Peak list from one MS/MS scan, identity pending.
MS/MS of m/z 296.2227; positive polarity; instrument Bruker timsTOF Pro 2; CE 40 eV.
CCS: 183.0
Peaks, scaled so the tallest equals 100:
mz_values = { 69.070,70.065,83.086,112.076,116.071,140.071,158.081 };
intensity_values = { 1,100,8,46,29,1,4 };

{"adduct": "[M+H]+", "neutral_mass": "295.2147", "precursor_ion": "C17H30NO3+", "fragments": "116.071 C5H10NO2+; 112.076 C6H10NO+; 70.065 C4H8N+", "diagnostic_ions": "70.065 = pyrrolinium (proline/pyrrolidine immonium)", "formula": "C17H29NO3", "rdbe": "4", "groups": "ester; amide; pyrrolidine", "smiles": "CC(=O)N1CCCC1C(=O)OC1CCC(C(C)(C)C)CC1"}
